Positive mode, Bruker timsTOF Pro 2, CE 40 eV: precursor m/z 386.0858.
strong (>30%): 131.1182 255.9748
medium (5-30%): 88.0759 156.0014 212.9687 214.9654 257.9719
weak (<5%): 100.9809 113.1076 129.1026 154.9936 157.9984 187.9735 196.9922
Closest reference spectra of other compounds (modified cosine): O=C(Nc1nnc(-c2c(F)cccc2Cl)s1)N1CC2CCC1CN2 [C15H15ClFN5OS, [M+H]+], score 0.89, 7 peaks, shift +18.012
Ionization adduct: [M+H]+
Q: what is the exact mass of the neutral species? 385.0776
Which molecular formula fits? C15H17ClFN5O2S
Which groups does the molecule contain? alcohol; tertiary amine; urea; benzene ring; piperazine; aryl fluoride; aryl chloride
Canonical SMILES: n1nc(-c2c(F)cccc2Cl)sc1NC(=O)N1CCN(CCO)CC1
